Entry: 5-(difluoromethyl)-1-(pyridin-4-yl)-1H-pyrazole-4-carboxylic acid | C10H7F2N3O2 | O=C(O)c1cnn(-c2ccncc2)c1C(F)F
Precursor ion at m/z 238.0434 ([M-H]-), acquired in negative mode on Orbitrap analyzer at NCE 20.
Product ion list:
moz 194.0527 | i 1.000
moz 174.0464 | i 0.637
moz 117.0265 | i 0.580
moz 94.0293 | i 0.468
moz 147.0358 | i 0.241
moz 238.0426 | i 0.084
moz 50.0032 | i 0.045
moz 154.0404 | i 0.039
